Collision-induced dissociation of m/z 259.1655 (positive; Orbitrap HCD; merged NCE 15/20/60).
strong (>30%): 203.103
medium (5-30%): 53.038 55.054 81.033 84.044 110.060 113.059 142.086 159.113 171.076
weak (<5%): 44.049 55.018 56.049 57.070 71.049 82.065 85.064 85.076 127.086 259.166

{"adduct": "[M+H]+", "neutral_mass": "258.1580", "precursor_ion": "C12H23N2O4+", "fragments": "203.103 C8H15N2O4+; 142.086 C7H12NO2+; 113.059 C6H9O2+", "neutral_losses": "C4H8 (butene) to 203.103", "formula": "C12H22N2O4", "rdbe": "3", "groups": "ester, methoxy, secondary amine, carbamate, piperidine", "smiles": "COC(=O)C1CNCCC1NC(=O)OC(C)(C)C"}
